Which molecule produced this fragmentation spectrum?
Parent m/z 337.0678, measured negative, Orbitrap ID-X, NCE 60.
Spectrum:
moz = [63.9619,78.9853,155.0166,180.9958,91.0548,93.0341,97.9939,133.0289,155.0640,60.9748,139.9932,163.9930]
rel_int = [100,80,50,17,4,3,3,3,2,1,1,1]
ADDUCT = [M-H]-
FORMULA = C15H18N2O3S2
SMILES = CC(C)(C)c1csc(NC(=O)CS(=O)(=O)c2ccccc2)n1
